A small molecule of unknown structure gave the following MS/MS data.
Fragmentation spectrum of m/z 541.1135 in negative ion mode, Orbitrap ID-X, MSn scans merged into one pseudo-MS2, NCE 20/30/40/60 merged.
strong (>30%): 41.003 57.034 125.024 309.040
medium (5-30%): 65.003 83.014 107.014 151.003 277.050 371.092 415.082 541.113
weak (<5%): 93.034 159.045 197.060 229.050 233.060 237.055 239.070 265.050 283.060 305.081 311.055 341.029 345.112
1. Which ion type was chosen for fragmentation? [M-H]-
2. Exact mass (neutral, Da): 542.1213
3. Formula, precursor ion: C30H21O10-
4. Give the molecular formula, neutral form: C30H22O10
5. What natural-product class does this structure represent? Shikimates and Phenylpropanoids; Flavonoids
6. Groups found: ketone; phenol; benzene ring
7. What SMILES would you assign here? O=C1c2c(O)cc(O)cc2OC(c2ccc(O)cc2)C1C1C(=O)c2c(O)cc(O)cc2OC1c1ccc(O)cc1
